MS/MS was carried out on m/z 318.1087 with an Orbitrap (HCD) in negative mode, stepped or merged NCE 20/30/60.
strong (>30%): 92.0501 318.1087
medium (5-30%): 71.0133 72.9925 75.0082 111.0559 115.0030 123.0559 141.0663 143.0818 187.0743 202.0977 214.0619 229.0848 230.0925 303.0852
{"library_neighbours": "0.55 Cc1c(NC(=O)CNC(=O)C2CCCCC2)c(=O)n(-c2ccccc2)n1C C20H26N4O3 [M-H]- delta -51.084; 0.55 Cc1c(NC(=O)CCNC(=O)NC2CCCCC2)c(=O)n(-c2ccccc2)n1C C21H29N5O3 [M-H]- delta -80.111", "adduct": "[M-H]-", "candidate_formulas": "C10H17F4N3O4 (+1.4 ppm), C16H18FN3OS (+1.6 ppm), C15H17N3O5 (-2.6 ppm), C8H22FN5O3S2 (+3.7 ppm), C15H23ClFNOS (-4.1 ppm); 18 CHNOPSFCl formulas within 5 ppm", "formula": "C15H17N3O5", "smiles": "Cc1c(NC(=O)COCC(=O)O)c(=O)n(-c2ccccc2)n1C"}
